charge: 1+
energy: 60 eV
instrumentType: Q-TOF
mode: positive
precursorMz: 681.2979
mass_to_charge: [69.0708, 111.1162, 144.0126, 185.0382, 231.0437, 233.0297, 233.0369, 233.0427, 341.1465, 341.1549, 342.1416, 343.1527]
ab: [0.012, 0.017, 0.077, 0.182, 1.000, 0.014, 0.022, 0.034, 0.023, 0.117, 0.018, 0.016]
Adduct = [2M+H]+
Formula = C16H24N2O4S
Fragments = 231.0437 C8H11N2O4S+, 185.0382 C7H9N2O2S+, 144.0126 C5H6NO2S+
Smiles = CN(CC(=O)OC1CCCCCCC1)S(=O)(=O)c1cccnc1
